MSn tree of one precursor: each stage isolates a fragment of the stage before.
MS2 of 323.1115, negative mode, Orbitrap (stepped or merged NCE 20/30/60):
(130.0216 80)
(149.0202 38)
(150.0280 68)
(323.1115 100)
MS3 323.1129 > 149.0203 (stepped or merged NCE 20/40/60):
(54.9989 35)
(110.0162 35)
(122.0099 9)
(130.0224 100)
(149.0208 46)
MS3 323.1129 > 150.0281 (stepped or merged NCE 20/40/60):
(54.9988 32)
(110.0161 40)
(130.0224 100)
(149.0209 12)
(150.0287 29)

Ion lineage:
C15H14F3N4O- -(C11H11NO)-> C4H3F3N3-
adduct: [M-H]-
formula: C15H15F3N4O
smiles: Nc1cn(Cc2ccc(C(=O)NC3CC3)cc2)nc1C(F)(F)F
